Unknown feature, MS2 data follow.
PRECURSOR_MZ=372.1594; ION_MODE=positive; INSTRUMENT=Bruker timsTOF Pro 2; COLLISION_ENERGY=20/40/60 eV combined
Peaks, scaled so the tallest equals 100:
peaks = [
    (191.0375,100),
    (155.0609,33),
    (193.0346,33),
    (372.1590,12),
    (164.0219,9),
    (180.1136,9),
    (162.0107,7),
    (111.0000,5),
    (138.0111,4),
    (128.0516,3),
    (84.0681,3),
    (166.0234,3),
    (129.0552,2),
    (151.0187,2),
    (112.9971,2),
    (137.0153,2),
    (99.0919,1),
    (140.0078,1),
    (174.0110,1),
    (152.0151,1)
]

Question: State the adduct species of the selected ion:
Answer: [M+H]+
Question: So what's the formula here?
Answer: C19H22ClN5O
Question: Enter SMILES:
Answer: Cc1cc(CN2CCN(Cc3cnn(-c4ccc(Cl)cc4)c3)CC2)no1
Question: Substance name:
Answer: 1-{[1-(4-chlorophenyl)-1H-pyrazol-4-yl]methyl}-4-[(5-methyl-1,2-oxazol-3-yl)methyl]piperazine
